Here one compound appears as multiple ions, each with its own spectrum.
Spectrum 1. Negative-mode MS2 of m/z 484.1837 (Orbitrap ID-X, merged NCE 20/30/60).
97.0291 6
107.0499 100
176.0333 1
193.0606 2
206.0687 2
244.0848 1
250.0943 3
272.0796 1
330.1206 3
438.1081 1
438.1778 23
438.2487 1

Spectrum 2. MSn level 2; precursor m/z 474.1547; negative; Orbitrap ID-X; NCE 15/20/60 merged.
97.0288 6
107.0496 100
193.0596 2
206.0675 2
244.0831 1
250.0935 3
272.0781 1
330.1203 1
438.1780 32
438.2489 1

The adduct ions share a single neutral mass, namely 439.1855 from 484.1837 as [M+HCOO]-, 439.1853 from 474.1547 as [M+Cl]-.
1. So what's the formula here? C22H25N5O5
2. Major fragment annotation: from the [M+HCOO]- precursor, 438.1778 C22H24N5O5-; 250.0943 C10H12N5O3-; 107.0499 C7H7O-
3. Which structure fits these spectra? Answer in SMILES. Cc1ccccc1OCC(O)Cn1c(NCc2ccco2)nc2c1c(=O)n(C)c(=O)n2C
